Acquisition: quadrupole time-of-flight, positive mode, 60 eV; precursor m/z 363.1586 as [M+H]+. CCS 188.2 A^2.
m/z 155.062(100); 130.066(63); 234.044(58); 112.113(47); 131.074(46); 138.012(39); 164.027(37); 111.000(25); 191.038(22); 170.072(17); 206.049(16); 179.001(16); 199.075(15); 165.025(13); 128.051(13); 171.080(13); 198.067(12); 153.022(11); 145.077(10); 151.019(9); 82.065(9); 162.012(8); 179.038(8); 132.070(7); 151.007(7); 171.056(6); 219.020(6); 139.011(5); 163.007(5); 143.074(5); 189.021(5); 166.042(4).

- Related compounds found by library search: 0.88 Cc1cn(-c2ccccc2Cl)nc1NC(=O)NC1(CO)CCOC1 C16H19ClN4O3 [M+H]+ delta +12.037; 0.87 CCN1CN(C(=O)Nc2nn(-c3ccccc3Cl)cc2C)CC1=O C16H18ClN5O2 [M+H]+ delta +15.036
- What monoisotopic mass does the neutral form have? 362.1510
- Formulas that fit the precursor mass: C18H23ClN4O2 (+1.0 ppm), C13H23ClF4N4O (+4.6 ppm), C17H24F2O6 (-7.7 ppm); 85 CHNOPSFCl formulas within 10 ppm
- Identify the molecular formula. C18H23ClN4O2
- Precursor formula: C18H24ClN4O2+
- Assign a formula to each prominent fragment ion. 234.044 C11H9ClN3O+, 112.113 C7H14N+, 111.000 C6H4Cl+
- Neutral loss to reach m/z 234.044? C7H15NO
- What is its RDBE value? 9
- What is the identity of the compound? 1-[1-(2-chlorophenyl)-4-methyl-1H-pyrazol-3-yl]-3-cyclopropyl-3-(2-hydroxy-2-methylpropyl)urea
- Candidate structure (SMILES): Cc1cn(-c2ccccc2Cl)nc1NC(=O)N(CC(C)(C)O)C1CC1
